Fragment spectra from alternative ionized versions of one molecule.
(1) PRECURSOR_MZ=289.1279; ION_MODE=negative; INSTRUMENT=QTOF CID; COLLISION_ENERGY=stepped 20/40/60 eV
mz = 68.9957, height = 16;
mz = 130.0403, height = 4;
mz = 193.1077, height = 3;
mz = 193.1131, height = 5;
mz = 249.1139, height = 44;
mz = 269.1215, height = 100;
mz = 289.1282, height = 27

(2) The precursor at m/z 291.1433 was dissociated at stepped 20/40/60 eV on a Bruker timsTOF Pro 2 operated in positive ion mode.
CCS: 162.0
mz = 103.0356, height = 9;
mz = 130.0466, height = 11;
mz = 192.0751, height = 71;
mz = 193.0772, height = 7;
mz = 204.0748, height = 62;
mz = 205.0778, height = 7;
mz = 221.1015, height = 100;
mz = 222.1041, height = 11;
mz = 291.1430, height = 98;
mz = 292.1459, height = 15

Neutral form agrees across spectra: 290.1352 from 289.1279 as [M-H]-; 290.1360 from 291.1433 as [M+H]+.
- Identify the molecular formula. C12H17F3N4O
- Main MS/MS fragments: from the [M+H]+ precursor, 221.1015 C8H12F3N4+, 204.0748 C8H9F3N3+, 192.0751 C7H9F3N3+, 103.0356 C5H5F2+
- SMILES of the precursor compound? CC(C)C(=O)NCc1nnc2n1CC(C(F)(F)F)CC2
